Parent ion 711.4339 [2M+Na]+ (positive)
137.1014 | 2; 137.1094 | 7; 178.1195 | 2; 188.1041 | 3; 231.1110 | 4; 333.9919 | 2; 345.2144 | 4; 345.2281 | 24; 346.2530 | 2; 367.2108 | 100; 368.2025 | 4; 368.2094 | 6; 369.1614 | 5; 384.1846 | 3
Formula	C19H28N4O2
Name	1-[1-(3-methylphenoxy)propan-2-yl]-3-[1-(1,3,5-trimethyl-1H-pyrazol-4-yl)ethyl]urea
Smiles	Cc1nn(C)c(C)c1C(C)NC(=O)NC(C)COc1cccc(C)c1
Instrument	Bruker timsTOF Pro 2
Collision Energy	20/40/60 eV combined
Ccs	261.2
